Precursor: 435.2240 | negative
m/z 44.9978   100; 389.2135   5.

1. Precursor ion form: [M+HCOO]-
2. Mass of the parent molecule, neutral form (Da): 390.2254
3. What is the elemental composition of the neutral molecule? C19H34O8
4. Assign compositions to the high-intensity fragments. 44.9978 CHO2-
5. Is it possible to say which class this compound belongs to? Fatty acyl glycosides
6. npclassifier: Terpenoids / Apocarotenoids / Megastigmanes
7. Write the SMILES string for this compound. CC(C=CC1(O)C(C)CC(O)CC1(C)C)OC1OC(CO)C(O)C(O)C1O
8. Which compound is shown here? (3S,5R,6S,7E,9x)-7-Megastigmene-3,6,9-triol 9-glucoside
9. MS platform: Orbitrap ID-X
10. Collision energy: NCE 20
